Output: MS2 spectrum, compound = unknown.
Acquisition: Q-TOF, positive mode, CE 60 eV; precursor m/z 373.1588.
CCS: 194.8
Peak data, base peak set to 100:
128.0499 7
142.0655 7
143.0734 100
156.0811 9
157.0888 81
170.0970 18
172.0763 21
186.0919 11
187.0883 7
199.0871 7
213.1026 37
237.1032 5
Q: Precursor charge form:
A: [M+H]+
Q: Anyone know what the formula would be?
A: C20H24N2O3S
Q: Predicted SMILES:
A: Cc1ccc2cc(C(=O)N3CCS(=O)(=O)C4(CCCCC4)C3)ccc2n1
